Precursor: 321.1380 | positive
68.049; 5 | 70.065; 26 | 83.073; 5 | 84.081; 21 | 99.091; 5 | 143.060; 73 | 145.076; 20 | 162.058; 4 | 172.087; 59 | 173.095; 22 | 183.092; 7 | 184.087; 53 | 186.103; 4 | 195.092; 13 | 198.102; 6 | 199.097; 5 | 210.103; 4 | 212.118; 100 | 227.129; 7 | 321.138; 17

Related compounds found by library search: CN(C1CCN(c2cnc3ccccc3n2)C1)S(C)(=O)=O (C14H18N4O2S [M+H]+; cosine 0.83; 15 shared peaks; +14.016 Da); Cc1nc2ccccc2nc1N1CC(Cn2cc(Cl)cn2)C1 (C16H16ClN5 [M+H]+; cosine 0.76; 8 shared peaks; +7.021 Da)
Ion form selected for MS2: [M+H]+
What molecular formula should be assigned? C15H20N4O2S
Assign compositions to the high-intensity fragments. 212.118 C13H14N3+; 172.087 C10H10N3+; 143.060 C9H7N2+
Going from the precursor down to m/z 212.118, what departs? C2H7NO2S
Which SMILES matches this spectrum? Cc1nc2ccccc2nc1N1CCC(N(C)S(C)(=O)=O)C1
What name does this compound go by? N-methyl-N-[1-(3-methylquinoxalin-2-yl)pyrrolidin-3-yl]methanesulfonamide
Which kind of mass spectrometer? Orbitrap ID-X
Energy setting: NCE 45
